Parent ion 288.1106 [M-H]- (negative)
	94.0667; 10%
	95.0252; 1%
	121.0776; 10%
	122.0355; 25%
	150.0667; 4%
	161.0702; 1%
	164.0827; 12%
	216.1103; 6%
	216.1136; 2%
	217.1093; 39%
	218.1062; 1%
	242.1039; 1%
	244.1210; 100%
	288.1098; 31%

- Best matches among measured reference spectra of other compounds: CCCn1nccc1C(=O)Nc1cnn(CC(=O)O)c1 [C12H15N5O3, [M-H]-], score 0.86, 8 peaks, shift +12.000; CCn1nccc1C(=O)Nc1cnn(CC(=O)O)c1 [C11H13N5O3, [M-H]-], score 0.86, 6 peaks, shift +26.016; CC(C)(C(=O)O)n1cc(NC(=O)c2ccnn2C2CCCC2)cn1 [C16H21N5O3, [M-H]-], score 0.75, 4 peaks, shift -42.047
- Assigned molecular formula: C13H15N5O3
- Assign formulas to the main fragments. 244.1210 C12H14N5O-; 164.0827 C8H10N3O-; 150.0667 C7H8N3O-; 122.0355 C5H4N3O-; 121.0776 C7H9N2-
- In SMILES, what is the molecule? Cn1ncc(C2CC2)c1C(=O)Nc1cnn(CC(=O)O)c1
- Chemical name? 2-[4-(4-cyclopropyl-1-methyl-1H-pyrazole-5-amido)-1H-pyrazol-1-yl]acetic acid
- Instrument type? Bruker timsTOF Pro 2
- CE: 20 eV
- Collision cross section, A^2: 176.5
